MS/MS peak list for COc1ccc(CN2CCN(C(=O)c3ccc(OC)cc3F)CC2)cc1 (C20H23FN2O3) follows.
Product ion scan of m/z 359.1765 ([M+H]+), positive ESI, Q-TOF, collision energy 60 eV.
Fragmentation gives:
W [<5%]	106.0414
M [5-30%]	91.0544; 77.0388; 78.0464
S [>30%]	121.0650
